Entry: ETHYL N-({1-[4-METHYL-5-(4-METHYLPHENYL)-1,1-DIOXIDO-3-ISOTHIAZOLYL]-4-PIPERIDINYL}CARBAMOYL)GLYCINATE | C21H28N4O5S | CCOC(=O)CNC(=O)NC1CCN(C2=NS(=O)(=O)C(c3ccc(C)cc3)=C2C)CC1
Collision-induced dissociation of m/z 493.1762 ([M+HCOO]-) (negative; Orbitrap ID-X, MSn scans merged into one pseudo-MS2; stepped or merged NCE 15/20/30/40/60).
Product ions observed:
401.1294 (100), 44.9978 (69, CHO2-), 235.0538 (47, C11H11N2O2S-), 99.0194 (37, C3H3N2O2-), 493.1764 (20), 318.1272 (12, C16H20N3O2S-), 337.1676 (11), 111.0558 (9, C5H7N2O-), 153.0662 (4, C7H9N2O2-), 41.9981 (4, CNO-)
